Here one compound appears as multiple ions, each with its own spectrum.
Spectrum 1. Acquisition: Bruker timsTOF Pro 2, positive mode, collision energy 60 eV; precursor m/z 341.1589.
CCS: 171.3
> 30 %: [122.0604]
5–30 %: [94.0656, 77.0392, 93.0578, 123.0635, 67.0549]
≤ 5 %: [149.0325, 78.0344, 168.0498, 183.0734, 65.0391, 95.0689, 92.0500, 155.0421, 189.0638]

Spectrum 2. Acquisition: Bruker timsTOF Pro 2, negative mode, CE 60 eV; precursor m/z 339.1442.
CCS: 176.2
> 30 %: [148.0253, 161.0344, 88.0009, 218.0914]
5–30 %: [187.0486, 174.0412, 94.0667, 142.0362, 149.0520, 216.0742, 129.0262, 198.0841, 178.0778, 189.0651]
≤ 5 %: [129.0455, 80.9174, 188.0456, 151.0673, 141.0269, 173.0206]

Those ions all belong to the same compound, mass 340.1516 from 341.1589 as [M+H]+; 340.1515 from 339.1442 as [M-H]-.
- Which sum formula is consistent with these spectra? C16H19F3N4O
- For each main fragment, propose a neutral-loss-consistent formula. from the [M-H]- precursor, 218.0914 C9H11F3N3-, 187.0486 C8H6F3N2-, 174.0412 C7H5F3N2-, 161.0344 C6H4F3N2-, 148.0253 C5H3F3N2-
- SMILES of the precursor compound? Cc1ccn(C)c1C(=O)N1CCCC(c2ncc(C(F)(F)F)[nH]2)C1
